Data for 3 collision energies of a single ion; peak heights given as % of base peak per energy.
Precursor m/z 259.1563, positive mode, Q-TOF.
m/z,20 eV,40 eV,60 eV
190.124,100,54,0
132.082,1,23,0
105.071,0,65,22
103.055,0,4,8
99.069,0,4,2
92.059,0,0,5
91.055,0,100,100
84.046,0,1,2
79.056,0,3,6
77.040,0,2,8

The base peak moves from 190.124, C12H16NO+, at the lowest energy to 91.055, C7H7+, at the highest.
{"adduct": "[M+H]+", "fragments": "190.124 C12H16NO+, 132.082 C9H10N+, 105.071 C8H9+, 91.055 C7H7+", "formula": "C14H18N4O", "smiles": "CC(Cn1cncn1)NC(=O)CCc1ccccc1"}
